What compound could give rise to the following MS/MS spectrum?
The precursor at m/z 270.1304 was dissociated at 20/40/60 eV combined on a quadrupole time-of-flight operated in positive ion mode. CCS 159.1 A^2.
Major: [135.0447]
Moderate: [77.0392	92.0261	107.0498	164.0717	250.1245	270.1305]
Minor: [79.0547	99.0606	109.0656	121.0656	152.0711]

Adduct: [M+H]+
Neutral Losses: FH (hydrogen fluoride) to 250.1245
Formula: C14H17F2NO2
Smiles: c1ccc(C(=O)NCC2CCCC2(F)F)cc1OC
